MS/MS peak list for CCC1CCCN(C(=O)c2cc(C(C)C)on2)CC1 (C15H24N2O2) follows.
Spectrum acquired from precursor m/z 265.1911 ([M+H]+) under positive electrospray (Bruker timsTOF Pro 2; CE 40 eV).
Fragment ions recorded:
67.054:2 = C5H7+
69.070:19 = C5H9+
70.065:2 = C4H8N+
82.065:3 = C5H8N+
83.086:3 = C6H11+
84.081:8 = C5H10N+
98.060:5 = C5H8NO+
98.097:20 = C6H12N+
109.102:6 = C8H13+
112.076:4 = C6H10NO+
112.113:8 = C7H14N+
126.129:7 = C8H16N+
138.056:100 = C7H8NO2+
154.123:7 = C9H16NO+
CCS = 164.7
